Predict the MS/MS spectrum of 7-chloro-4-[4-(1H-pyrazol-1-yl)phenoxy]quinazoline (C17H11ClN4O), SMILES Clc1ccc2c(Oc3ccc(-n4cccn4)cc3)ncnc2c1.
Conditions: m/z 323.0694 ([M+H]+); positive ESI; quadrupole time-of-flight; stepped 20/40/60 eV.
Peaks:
  89.0386:56
  90.0341:154
  98.9998:128
  116.0500:145
  117.0477:57
  126.0111:239
  142.0542:57
  143.0609:137
  154.0061:415
  163.9920:61
  170.0721:124
  181.0167:36
  323.0702:999
CCS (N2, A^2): 177.9
